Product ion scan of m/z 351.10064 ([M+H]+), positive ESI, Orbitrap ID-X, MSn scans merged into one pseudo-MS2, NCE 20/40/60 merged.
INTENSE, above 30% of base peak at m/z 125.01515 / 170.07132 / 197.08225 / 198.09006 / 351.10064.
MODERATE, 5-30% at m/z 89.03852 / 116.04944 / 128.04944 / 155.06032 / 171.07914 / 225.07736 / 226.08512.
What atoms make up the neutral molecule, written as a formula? C19H15ClN4O. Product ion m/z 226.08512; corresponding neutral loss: C7H6Cl. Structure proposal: Nc1n[nH]c2cc(-c3ccc(=O)n(Cc4cccc(Cl)c4)c3)ccc12.
